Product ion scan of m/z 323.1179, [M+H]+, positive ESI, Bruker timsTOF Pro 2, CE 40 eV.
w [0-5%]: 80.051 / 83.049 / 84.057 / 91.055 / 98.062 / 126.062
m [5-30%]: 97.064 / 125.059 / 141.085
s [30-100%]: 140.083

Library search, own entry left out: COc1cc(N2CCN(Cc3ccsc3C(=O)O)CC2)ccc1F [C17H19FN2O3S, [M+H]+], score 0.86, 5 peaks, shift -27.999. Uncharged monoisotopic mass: 322.1100. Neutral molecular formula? C14H18N4O3S. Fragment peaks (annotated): 140.083 C6H10N3O+. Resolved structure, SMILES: COC1(c2cnnn2C)CN(S(=O)(=O)c2cccc(C)c2)C1.
